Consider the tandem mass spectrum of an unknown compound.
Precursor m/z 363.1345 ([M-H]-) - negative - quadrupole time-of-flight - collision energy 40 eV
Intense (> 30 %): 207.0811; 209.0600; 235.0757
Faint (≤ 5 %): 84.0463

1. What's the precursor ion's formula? C21H19N2O4-
2. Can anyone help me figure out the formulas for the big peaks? 235.0757 C16H11O2-, 207.0811 C15H11O-
3. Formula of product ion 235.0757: C16H11O2-
4. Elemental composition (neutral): C21H20N2O4
5. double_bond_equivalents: 13
6. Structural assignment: Cc1c(-c2ccccc2)oc2c(C(=O)NCCCC(N)=O)cccc2c1=O
